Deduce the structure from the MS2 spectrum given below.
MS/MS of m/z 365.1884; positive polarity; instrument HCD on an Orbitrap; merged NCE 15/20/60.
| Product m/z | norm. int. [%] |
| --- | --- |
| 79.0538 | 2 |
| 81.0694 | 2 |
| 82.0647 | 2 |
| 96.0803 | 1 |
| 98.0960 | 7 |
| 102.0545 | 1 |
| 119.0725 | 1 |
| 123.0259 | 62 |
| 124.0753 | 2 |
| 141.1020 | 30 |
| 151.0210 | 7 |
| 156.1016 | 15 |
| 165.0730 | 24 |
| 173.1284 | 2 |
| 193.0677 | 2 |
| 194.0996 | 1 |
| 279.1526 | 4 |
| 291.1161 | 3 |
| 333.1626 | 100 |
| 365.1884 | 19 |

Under [M+H]+, neutral M equals 365.1884 - 1.0073 = 364.1811 Da.
Even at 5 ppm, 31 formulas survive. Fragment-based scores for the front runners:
C11H24N8O6 -2.1 ppm, 77%
C19H28N2O3S -2.6 ppm, 100%
C12H28N8OS2 -4.5 ppm, 88%
The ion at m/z 156.1016 discriminates the candidates: C19H28N2O3S gives C8H14NO2+, while C12H28N8OS2 offers no subformula.
The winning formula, C19H28N2O3S, shows a -2.6 ppm deviation and RDBE 7.
Fragment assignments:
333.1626 C18H25N2O2S+, loss of methanol (CH4O)
165.0730 C10H13S+, loss of C9H16N2O3
156.1016 C8H14NO2+, loss of C11H15NOS
151.0210 C8H7OS+, loss of C11H22N2O2
141.1020 C7H13N2O+, loss of C12H16O2S
123.0259 C7H7S+, loss of C12H22N2O3
98.0960 C6H12N+, loss of C13H17NO3S
Substructure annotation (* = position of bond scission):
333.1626 *C(=O)N1CCC(CNC(=O)Cc2ccc(SC(C)C)cc2)CC1
165.0730 *Cc1ccc(SC(C)C)cc1
156.1016 *CC1CCN(C(=O)OC)CC1
151.0210 *Sc1ccc(CC(*)=O)cc1
Pretty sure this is CC(C)Sc1ccc(CC(=O)NCC2CCN(C(=O)OC)CC2)cc1 - formula checks out as C19H28N2O3S.
